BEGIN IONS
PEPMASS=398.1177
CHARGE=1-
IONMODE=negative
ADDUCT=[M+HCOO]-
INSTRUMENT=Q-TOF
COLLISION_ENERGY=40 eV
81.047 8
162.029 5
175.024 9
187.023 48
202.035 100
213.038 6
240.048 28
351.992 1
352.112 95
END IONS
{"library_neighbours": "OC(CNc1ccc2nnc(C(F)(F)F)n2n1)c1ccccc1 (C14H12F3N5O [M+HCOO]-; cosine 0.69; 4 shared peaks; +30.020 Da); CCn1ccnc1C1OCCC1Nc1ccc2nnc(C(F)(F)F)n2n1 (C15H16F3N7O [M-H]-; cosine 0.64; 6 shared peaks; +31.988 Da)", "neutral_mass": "353.1212", "formula": "C14H14F3N7O", "smiles": "O1CCC(Nc2ccc3nnc(C(F)(F)F)n3n2)C1c1nccn1C"}
